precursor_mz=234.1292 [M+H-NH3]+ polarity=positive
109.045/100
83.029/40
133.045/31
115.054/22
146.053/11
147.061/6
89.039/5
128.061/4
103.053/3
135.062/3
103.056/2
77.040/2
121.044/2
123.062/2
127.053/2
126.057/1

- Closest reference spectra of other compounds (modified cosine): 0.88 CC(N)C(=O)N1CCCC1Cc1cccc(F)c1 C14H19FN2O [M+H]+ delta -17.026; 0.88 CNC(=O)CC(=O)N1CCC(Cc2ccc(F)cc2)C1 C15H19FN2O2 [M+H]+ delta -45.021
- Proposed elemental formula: C14H19FN2O
- Peak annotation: 147.061 C10H8F+, 146.053 C10H7F+, 135.062 C9H8F+, 133.045 C9H6F+, 128.061 C10H8+, 115.054 C9H7+, 109.045 C7H6F+, 103.053 C8H7+
- Structure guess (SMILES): NCCC(=O)N1CCCC1Cc1cccc(F)c1
- Instrument: Bruker timsTOF Pro 2
- CE: 60 eV
- Collision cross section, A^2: 147.1
